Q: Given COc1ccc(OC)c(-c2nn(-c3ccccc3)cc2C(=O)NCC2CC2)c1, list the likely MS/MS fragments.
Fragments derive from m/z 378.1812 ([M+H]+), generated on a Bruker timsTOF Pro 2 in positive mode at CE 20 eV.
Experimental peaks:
medium [5-30%]: 281.130, 292.085
strong [above 30% of base peak]: 307.109, 378.182
